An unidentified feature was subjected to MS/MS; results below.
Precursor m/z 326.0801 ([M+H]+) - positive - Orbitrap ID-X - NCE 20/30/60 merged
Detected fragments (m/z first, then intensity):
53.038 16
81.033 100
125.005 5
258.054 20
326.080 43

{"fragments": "258.054 C12H9ClN5+; 81.033 C5H5O+; 53.038 C4H5+", "formula": "C16H12ClN5O", "smiles": "Clc1ccccc1-n1ncc2c(NCc3ccco3)ncnc21"}
